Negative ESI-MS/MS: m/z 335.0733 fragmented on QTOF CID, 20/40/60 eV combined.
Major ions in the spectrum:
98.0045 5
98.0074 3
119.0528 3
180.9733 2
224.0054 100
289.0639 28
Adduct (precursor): [M-H]-
Formula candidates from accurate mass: C12H15ClF2N4O3 (+1.5 ppm), C15H17ClN4OS (-1.7 ppm), C12H18ClFN4O2S (-5.1 ppm), C10H21ClO10 (-5.2 ppm), C12H24Cl2FO3P (-5.5 ppm); 102 CHNOPSFCl formulas within 10 ppm
State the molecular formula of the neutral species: C15H17ClN4OS
What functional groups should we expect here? amide, thioether, benzene ring, aryl chloride
Candidate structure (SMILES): CC(Sc1nnc(-c2ccccc2Cl)n1C)C(=O)NC1CC1
Proper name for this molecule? 2-{[5-(2-chlorophenyl)-4-methyl-4H-1,2,4-triazol-3-yl]sulfanyl}-N-cyclopropylpropanamide
